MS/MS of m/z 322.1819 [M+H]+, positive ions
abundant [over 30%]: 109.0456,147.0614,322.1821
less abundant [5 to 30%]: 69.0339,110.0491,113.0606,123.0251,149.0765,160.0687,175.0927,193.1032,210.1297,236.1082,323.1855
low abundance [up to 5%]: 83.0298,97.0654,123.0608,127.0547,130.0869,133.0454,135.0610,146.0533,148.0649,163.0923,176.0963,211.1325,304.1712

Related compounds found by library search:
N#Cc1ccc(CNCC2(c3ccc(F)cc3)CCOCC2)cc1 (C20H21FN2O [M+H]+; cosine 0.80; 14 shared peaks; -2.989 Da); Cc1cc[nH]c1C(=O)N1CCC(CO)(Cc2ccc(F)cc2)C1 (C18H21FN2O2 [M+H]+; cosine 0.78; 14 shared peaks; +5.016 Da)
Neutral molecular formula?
C18H24FNO3
Class-specific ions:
109.0456 = fluorobenzyl
Equivalents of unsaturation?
7
Proposed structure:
c1cc(C2(CNC(=O)C3CCOC3C)CCOCC2)ccc1F
MS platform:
Bruker timsTOF Pro 2
Collision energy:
20/40/60 eV combined
CCS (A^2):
175.4
